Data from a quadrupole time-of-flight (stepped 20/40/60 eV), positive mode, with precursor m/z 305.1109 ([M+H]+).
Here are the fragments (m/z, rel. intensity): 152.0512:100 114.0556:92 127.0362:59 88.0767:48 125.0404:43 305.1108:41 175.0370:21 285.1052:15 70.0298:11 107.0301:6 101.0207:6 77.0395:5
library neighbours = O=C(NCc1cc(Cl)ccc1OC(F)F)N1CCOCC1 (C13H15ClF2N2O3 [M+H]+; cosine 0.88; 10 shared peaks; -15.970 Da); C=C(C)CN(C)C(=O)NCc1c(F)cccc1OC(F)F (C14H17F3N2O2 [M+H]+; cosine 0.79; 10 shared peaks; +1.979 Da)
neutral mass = 304.1035
formula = C13H15F3N2O3
groups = urea, benzene ring, morpholine, aryl fluoride
smiles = O=C(NCc1c(F)cccc1OC(F)F)N1CCOCC1
